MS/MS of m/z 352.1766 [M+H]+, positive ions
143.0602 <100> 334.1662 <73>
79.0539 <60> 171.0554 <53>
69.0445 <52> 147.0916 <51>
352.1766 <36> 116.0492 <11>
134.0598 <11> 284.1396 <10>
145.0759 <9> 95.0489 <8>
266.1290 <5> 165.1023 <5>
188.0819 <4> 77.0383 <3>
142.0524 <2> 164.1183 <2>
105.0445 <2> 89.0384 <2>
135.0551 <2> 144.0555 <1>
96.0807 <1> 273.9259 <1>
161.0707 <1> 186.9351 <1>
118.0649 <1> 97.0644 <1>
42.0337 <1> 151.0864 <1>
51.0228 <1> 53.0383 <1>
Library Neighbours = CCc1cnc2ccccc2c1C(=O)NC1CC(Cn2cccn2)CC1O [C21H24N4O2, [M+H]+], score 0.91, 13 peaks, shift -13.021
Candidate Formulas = C19H21N5O2 (-0.6 ppm), C14H21F4N5O (+3.1 ppm), C16H27F2NO3S (+3.9 ppm), C8H24ClF2N9O2 (-4.6 ppm); 19 CHNOPSFCl formulas within 5 ppm
Formula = C19H21N5O2
Fragments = 334.1662 C19H20N5O+, 171.0554 C10H7N2O+, 143.0602 C9H7N2+, 79.0539 C6H7+, 69.0445 C3H5N2+
Smiles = c1cnn(CC2CC(O)C(NC(=O)c3cccc(-c4ccn[nH]4)c3)C2)c1
Instrument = Orbitrap ID-X
Collision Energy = stepped or merged NCE 15/20/30/60
